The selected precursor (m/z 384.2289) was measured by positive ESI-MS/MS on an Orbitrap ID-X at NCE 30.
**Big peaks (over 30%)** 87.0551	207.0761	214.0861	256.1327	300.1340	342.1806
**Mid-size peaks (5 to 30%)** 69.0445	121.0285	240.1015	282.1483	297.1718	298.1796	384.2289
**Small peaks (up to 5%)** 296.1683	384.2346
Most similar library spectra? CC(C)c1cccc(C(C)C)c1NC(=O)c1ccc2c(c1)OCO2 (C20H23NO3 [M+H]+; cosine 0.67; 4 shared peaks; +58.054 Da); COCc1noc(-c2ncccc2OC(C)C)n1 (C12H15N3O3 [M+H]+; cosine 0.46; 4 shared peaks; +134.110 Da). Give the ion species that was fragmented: [M+H]+. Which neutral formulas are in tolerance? C15H29N9OS (+0.1 ppm), C22H29N3O3 (+1.9 ppm), C19H33ClF3NO (+3.5 ppm); 24 CHNOPSFCl formulas within 5 ppm. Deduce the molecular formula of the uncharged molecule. C22H29N3O3. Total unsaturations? 10. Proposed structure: CC(Oc1ccc(C(=O)Nc2c(C(C)C)cccc2C(C)C)cc1)C(=O)NN.
